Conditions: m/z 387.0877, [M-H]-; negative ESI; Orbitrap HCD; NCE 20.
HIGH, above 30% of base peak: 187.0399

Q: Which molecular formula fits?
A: C23H16O6
Q: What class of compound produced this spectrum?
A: Benzenoids > Naphthalenes > Naphthalenecarboxylic acids and derivatives
Q: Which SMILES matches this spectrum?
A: O=C(O)c1cc2ccccc2c(Cc2c(O)c(C(=O)O)cc3ccccc23)c1O
Q: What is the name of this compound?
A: Pamoic acid
